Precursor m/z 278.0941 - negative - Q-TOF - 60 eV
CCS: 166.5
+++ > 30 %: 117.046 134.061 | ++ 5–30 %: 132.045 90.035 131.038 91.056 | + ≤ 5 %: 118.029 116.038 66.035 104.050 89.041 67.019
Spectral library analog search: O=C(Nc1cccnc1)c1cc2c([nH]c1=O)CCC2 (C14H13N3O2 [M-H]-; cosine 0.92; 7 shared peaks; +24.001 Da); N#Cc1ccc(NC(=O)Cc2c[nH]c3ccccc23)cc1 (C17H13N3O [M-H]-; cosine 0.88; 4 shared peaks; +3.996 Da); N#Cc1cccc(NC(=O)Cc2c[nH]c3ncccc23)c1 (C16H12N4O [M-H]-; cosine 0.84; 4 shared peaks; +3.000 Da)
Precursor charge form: [M-H]-
Possible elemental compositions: C10H18ClF4NO (+0.3 ppm), C9H13N9S (-0.3 ppm), C16H13N3O2 (+2.1 ppm); 24 CHNOPSFCl formulas within 10 ppm
Which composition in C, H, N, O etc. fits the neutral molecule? C16H13N3O2
Looking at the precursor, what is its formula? C16H12N3O2-
Product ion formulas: 134.061 C8H8NO-; 132.045 C8H6NO-; 117.046 C7H5N2-
Which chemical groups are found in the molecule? amide, benzene ring, pyridine, pyrazole
Canonical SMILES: c1(C(=O)Nc2cccc3c2CCO3)cnn2ccccc12
